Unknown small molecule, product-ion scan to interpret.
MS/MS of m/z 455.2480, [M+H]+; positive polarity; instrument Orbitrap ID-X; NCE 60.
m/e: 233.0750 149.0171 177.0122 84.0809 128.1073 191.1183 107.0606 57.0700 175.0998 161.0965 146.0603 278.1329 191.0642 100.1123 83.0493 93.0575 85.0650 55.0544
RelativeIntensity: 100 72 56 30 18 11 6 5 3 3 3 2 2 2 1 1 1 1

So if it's [M+H]+, the molecule itself is 455.2480 - 1.0073 = 454.2407 Da.
Even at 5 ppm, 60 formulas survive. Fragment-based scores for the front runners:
C19H33F3N4O5 +0.9 ppm, 94%
C25H34N4O2S +1.0 ppm, 100%
C22H35FN4O3S -1.5 ppm, 100%
C23H39N2O3PS -2.6 ppm, 99%
C24H39ClN2O2S -3.0 ppm, 99%
Parsimony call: C25H34N4O2S (+1.0 ppm, RDBE 11) beats C22H35FN4O3S, which covers the fragments equally but needs more heteroatom kinds.
Product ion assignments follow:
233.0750 C12H13N2OS+, loss of C13H22N2O
191.1183 C11H15N2O+, loss of C14H20N2OS
177.0122 C8H5N2OS+, loss of C17H30N2O
149.0171 C7H5N2S+, loss of C18H30N2O2
128.1073 C7H14NO+, loss of C18H21N3OS
107.0606 C6H7N2+, loss of C19H28N2O2S
84.0809 C5H10N+, loss of C20H25N3O2S
57.0700 C4H9+, loss of C21H26N4O2S; butyl cation
What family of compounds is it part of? N-phenylthioureas
What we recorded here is Tenovin-6, with formula C25H34N4O2S and SMILES CN(C)CCCCC(=O)Nc1ccc(NC(=S)NC(=O)c2ccc(C(C)(C)C)cc2)cc1.
